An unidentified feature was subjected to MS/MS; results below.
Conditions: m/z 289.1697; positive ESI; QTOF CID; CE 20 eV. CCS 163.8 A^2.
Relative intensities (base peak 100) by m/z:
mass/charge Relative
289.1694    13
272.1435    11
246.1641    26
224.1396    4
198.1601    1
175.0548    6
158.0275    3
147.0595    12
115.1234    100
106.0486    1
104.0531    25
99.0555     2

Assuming [M+H]+, what neutral mass results? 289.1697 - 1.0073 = 288.1624 Da.
14 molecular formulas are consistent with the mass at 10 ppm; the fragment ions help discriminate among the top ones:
C12H21F5N2 -0.2 ppm, 61%
C10H18F2N8 +0.6 ppm, 63%
C20H20N2 -0.8 ppm, 61%
C12H24N4O2S +1.5 ppm, 90%
C10H23F3N4S +10.0 ppm, 65%
Alternative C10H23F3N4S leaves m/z 246.1641 unexplained; C12H24N4O2S annotates it as C11H24N3OS+.
The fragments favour C12H24N4O2S (+1.5 ppm; RDBE 3).
Assign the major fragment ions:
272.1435 C12H22N3O2S+, loss of ammonia (H3N)
246.1641 C11H24N3OS+, loss of isocyanic acid (CHNO)
224.1396 C11H18N3O2+, loss of CH7NS
175.0548 C6H11N2O2S+, loss of C6H14N2
147.0595 C5H11N2OS+, loss of C7H14N2O
115.1234 C6H15N2+, loss of C6H10N2O2S
104.0531 C4H10NS+, loss of C8H15N3O2
Solution: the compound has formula C12H24N4O2S and SMILES CSCCC(NC(N)=O)C(=O)N1CCN(C)CC1C.
